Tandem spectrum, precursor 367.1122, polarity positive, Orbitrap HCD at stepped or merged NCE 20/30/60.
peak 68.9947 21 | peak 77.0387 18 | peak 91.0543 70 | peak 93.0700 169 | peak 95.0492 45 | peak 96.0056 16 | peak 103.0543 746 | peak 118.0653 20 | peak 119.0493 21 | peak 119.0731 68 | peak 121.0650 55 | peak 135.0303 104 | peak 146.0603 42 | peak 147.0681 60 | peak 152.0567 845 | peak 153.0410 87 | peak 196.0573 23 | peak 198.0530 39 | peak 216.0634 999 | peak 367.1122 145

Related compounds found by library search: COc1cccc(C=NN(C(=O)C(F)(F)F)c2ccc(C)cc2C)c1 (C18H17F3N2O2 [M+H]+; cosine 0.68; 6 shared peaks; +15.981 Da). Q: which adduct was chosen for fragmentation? [M+H]+. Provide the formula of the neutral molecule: C15H13F3N6O2. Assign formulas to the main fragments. 216.0634 C10H9F3NO+, 152.0567 C5H6N5O+, 135.0303 C5H3N4O+, 103.0543 C8H7+, 93.0700 C7H9+. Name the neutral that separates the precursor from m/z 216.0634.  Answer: C5H5N5O. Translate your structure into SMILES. Nc1nc(OCc2ccc(CNC(=O)C(F)(F)F)cc2)c2[nH]cnc2n1.
